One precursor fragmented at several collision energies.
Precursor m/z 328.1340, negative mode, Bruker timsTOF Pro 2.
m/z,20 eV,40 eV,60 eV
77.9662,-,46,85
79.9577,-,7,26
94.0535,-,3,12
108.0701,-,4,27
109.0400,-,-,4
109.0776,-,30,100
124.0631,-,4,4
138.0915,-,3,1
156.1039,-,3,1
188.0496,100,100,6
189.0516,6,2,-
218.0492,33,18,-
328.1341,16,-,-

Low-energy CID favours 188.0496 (C6H10N3O2S-), whereas high-energy CID favours 109.0776 (C6H9N2-).
{"adduct": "[M-H]-", "fragments": "218.0492 C8H12NO4S-; 188.0496 C6H10N3O2S-; 109.0776 C6H9N2-; 108.0701 C6H8N2-; 94.0535 C5H6N2-; 79.9577 O3S-; 77.9662 NO2S-", "formula": "C14H23N3O4S", "smiles": "CC(C)c1nc(S(=O)(=O)NC2CCCCCC2C(=O)O)c[nH]1"}
